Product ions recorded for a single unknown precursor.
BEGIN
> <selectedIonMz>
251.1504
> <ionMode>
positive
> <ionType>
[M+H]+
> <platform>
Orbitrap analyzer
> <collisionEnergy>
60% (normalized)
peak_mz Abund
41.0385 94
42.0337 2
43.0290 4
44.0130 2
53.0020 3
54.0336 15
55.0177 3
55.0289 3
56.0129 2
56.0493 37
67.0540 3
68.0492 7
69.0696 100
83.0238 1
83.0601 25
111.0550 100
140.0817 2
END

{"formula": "C12H18N4O2", "smiles": "O=C(NCc1nc(C2CC2)no1)NC1CCCC1"}
